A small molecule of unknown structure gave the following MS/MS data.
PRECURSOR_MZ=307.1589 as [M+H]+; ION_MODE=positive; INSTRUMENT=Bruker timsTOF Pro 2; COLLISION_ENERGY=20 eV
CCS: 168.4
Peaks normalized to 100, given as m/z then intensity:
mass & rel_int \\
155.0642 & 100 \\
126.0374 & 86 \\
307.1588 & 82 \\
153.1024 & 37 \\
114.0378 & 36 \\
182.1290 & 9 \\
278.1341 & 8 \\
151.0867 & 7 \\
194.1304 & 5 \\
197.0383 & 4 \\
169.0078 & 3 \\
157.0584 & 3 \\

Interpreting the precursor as [M+H]+ gives M = 307.1589 - 1.0073, i.e. 306.1516 Da.
Formula: C15H22N4OS, +0.6 ppm, RDBE 7 (one of 26 candidates at 10 ppm).
Identify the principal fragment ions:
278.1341 C14H20N3OS+, loss of CH3N
194.1304 C10H16N3O+, loss of C5H7NS
182.1290 C9H16N3O+, loss of C6H7NS
155.0642 C7H11N2S+, loss of C8H12N2O
153.1024 C8H13N2O+, loss of C7H10N2S
151.0867 C8H11N2O+, loss of C7H12N2S
126.0374 C6H8NS+, loss of C9H15N3O
114.0378 C5H8NS+, loss of C10H15N3O
Structure: Cc1nc(C)c(CNCC2CCOC2c2cnn(C)c2)s1 (C15H22N4OS).
